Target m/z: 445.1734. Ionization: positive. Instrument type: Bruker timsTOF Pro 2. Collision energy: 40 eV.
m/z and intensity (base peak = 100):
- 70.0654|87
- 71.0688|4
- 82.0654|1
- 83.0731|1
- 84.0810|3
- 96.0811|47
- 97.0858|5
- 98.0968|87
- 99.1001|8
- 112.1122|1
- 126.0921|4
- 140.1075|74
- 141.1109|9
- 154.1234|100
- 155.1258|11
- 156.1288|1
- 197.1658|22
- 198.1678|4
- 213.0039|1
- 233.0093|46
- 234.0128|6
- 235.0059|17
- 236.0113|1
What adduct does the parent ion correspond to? [M+H]+. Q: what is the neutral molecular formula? C19H24ClF3N6O. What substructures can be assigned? tertiary amine, benzene ring, piperidine, morpholine, trifluoromethyl, aryl chloride. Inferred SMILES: CC1COCCN1C1CCN(Cc2nnnn2-c2ccc(Cl)cc2C(F)(F)F)CC1.
